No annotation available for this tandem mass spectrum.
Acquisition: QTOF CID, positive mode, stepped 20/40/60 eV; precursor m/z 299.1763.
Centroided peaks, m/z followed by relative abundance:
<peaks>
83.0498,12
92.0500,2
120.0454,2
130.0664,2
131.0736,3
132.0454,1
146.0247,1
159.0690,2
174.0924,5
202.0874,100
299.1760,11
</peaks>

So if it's [M+H-CH3OH]+, the molecule itself is 299.1763 + 31.0189 = 330.1952 Da.
Entry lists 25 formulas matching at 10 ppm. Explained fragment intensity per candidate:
C10H28FN6O3P +2.4 ppm, 96%
C19H26N2O3 +2.7 ppm, 99%
C9H24F2N8O3 +3.9 ppm, 92%
Tied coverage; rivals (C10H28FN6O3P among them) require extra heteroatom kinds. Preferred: C19H26N2O3, +2.7 ppm, RDBE 8.
Sub-formulas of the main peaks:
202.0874 C12H12NO2+, loss of C6H11N
174.0924 C11H12NO+, loss of C7H11NO
83.0498 C5H7O+, loss of C13H16N2O
Matched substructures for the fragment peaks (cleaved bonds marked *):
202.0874 *C(=O)c1cccc(NC(=O)C2CC2C)c1
174.0924 *c1cccc(NC(=O)C2CC2C)c1
83.0498 *C(=O)C1CC1C
Candidate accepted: COC(C)(CNC(=O)c1cccc(NC(=O)C2CC2C)c1)C1CC1, C19H26N2O3.
